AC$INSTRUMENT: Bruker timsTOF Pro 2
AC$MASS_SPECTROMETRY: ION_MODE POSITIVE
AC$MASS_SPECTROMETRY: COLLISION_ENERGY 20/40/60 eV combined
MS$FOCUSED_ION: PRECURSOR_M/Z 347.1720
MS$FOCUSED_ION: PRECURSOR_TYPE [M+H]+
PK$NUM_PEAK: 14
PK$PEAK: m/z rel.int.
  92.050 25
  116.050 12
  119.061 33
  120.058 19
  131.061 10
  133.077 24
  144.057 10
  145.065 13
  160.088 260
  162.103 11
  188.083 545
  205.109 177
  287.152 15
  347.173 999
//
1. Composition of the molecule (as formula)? C17H22N4O4
2. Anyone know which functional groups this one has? carboxylic acid, amide, pyridine, pyrazole
3. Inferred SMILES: n1c(C)c2cc(C(=O)NC3(CC(=O)O)CCOCC3)c(C)nc2n1C
